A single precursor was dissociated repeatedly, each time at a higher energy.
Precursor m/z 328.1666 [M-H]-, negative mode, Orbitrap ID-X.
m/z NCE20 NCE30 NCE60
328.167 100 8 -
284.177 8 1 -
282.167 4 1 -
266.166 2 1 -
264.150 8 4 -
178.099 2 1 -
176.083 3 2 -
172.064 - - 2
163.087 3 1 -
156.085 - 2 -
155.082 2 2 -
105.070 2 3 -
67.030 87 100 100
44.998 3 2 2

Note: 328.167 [C18H22N3O3-] is the top peak at low CE, replaced by 67.030 [C3H3N2-] once the energy is high.
Which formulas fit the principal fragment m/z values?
67.030 C3H3N2-
Suggest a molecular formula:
C18H23N3O3
Structure, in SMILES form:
Cc1ccccc1CNC1CC(Cn2cc(C(=O)O)cn2)CC1O
